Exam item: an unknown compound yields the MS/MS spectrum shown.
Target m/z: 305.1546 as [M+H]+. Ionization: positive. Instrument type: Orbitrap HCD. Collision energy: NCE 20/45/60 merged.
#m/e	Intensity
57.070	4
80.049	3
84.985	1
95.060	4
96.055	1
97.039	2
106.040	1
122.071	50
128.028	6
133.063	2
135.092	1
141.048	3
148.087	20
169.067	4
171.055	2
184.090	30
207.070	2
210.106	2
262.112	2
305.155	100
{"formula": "C14H20N6S", "smiles": "C1CN(c2nnc(C(C)(C)C)s2)CCN1c1ncccn1", "name": "2-[4-(5-tert-butyl-1,3,4-thiadiazol-2-yl)piperazin-1-yl]pyrimidine"}
